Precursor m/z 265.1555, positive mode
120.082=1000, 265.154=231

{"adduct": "[M+H]+", "neutral_mass": "264.1474", "formula": "C14H20N2O3", "precursor_ion": "C14H21N2O3+", "fragments": "120.082 C8H10N+", "smiles": "C1(CO)CC(O)CN1C(=O)CN(C)c1ccccc1", "instrument": "Bruker timsTOF Pro 2", "collision_energy": "20 eV", "ccs": "161.4"}
